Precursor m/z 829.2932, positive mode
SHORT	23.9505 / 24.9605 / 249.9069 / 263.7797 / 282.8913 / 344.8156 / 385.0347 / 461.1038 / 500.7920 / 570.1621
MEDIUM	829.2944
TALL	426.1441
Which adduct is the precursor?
[2M+Na]+
Best-fit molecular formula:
C23H21N3O4
Any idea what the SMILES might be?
Cc1ccc2c(=O)cc(C(=O)Nc3c(C)n(C)n(-c4ccccc4)c3=O)oc2c1C
MS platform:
Bruker timsTOF Pro 2
CE:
20/40/60 eV combined
CCS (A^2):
280.5
